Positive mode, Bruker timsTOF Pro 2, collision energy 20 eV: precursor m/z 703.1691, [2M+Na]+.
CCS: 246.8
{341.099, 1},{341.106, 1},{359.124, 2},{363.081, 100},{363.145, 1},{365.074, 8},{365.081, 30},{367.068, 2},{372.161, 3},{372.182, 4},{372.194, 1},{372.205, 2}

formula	C15H15ClF2N4O
